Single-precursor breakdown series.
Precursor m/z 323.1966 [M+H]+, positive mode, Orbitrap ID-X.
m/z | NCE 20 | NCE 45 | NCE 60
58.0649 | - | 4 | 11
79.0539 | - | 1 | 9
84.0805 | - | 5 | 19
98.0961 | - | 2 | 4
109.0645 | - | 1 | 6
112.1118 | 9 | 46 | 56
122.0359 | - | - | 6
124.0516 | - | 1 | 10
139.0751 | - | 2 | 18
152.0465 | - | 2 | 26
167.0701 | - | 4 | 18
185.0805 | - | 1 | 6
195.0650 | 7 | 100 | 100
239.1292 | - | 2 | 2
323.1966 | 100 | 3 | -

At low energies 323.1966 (C17H27N2O4+) dominates the spectrum; 195.0650 (C10H11O4+) does so at high energies.
FRAGMENTS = 195.0650 C10H11O4+; 167.0701 C9H11O3+; 152.0465 C8H8O3+; 139.0751 C8H11O2+; 124.0516 C7H8O2+; 112.1118 C7H14N+; 84.0805 C5H10N+; 58.0649 C3H8N+
FORMULA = C17H26N2O4
SMILES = c1c(C(=O)NCC2CCCN2CC)cc(OC)c(OC)c1OC
